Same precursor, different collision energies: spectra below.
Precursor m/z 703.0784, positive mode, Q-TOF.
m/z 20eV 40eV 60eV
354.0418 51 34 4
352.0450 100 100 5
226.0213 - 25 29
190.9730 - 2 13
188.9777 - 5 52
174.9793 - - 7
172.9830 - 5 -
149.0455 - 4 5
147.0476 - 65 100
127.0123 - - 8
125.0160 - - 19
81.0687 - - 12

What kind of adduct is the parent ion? [2M+H]+. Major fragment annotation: 147.0476 C6H11O2S+, 81.0687 C6H9+. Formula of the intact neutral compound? C13H18ClNO4S2. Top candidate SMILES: Cc1ccc(S(=O)(=O)NCC2CCCS(=O)(=O)C2)c(Cl)c1. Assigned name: 2-chloro-N-[(1,1-dioxo-1lambda6-thian-3-yl)methyl]-4-methylbenzene-1-sulfonamide.
